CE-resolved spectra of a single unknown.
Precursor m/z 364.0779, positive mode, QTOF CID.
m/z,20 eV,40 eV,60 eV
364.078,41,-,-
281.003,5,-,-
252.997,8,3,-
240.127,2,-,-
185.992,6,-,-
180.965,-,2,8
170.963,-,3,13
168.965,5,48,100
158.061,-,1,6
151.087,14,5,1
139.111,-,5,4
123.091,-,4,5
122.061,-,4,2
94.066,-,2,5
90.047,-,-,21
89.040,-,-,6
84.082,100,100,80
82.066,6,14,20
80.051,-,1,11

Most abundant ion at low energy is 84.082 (C5H10N+); at high energy it is 168.965 (C7H6Br+).
- Ionized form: [M+H]+
- Which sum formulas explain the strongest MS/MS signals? 168.965 C7H6Br+; 90.047 C7H6+; 84.082 C5H10N+; 82.066 C5H8N+
- From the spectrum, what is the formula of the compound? C15H18BrN5O
- SMILES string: O=C(NCc1ccccc1Br)c1cn(C2CCNCC2)nn1
